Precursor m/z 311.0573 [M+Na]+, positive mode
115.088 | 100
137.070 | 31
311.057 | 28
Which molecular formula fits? C12H14ClFN2O3
State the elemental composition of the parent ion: C12H14ClFN2NaO3+
SMILES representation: c1(C(=O)OCCNC(=O)NCC)cccc(F)c1Cl
Name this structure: 2-[(ethylcarbamoyl)amino]ethyl 2-chloro-3-fluorobenzoate
Which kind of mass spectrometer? Bruker timsTOF Pro 2
Collision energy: 20/40/60 eV combined
Collision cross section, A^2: 169.8
